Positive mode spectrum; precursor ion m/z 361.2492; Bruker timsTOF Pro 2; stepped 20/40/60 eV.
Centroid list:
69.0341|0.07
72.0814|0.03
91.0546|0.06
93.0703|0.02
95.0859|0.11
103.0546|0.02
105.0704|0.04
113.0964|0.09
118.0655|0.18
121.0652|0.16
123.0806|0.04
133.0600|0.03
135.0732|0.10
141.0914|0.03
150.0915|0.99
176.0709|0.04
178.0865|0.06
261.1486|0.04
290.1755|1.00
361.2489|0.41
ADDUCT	[M+H]+
FORMULA	C21H32N2O3
SMILES	COc1ccccc1C(CNC(=O)C1CCOC1C(C)C)N1CCCC1
